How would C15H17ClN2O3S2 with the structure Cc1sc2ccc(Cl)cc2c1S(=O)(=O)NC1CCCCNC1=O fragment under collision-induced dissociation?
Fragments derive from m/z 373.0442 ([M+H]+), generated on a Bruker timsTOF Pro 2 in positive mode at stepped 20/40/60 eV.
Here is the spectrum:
intense [>30%]: 180.9882 191.0494 | moderate [5-30%]: 84.0809 111.0923 134.0189 163.0540 196.9827 244.9497 | faint [<5%]: 145.0112 146.0191 167.9803 168.9877 228.9551 355.0336 373.0451
Ion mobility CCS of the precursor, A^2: 178.7
